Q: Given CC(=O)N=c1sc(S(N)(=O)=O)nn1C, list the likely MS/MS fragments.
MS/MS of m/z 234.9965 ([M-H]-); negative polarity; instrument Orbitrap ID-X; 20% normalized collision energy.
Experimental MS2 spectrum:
57.975 100
77.965 85 NO2S-
234.996 36 C5H7N4O3S2-
